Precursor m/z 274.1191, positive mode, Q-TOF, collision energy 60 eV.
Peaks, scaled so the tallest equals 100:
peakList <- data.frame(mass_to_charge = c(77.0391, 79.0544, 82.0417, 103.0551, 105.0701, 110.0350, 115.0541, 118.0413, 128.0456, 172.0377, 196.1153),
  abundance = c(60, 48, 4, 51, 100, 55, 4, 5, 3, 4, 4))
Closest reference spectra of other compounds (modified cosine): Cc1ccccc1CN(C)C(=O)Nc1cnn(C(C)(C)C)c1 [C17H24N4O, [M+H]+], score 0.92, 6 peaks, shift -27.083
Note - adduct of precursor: [M+H]+
Molecule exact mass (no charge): 273.1113
Candidate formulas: C14H15N3O3 (+1.8 ppm), C8H17F2N3O5 (-6.6 ppm), C9H21F2N3S2 (-9.8 ppm); 25 CHNOPSFCl formulas within 10 ppm
What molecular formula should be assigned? C14H15N3O3
Label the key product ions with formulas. 118.0413 C6H4N3+, 115.0541 C9H7+, 110.0350 C4H4N3O+, 105.0701 C8H9+, 103.0551 C8H7+, 82.0417 C3H4N3+, 79.0544 C6H7+, 77.0391 C6H5+
Is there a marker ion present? 77.0391 = phenyl
double_bond_equivalents: 9
Which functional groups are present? ester, amide, methoxy, benzene ring, pyrazole
Name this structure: methyl 4-[(2S)-2-phenylpropanamido]-1H-pyrazole-3-carboxylate
Structure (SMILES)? COC(=O)c1[nH]ncc1NC(=O)C(C)c1ccccc1
